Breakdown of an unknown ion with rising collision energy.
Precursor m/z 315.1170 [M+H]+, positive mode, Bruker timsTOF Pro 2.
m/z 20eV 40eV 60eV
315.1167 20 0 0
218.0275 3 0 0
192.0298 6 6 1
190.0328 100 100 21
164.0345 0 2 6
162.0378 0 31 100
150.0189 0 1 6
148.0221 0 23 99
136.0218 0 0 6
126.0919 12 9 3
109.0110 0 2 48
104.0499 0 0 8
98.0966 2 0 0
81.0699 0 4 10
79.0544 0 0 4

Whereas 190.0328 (C10H8NOS+) is the most intense fragment under gentle conditions, 162.0378 (C9H8NS+) prevails under harsh ones.
1. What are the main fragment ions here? 190.0328 C10H8NOS+; 162.0378 C9H8NS+; 148.0221 C8H6NS+; 126.0919 C7H12NO+; 109.0110 C6H5S+
2. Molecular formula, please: C17H18N2O2S
3. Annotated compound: 6-{2-azabicyclo[2.2.1]heptane-2-carbonyl}-7-thia-2-azatricyclo[6.4.0.0,2,6]dodeca-1(12),8,10-trien-3-one
4. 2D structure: O=C1CCC2(C(=O)N3CC4CCC3C4)Sc3ccccc3N12
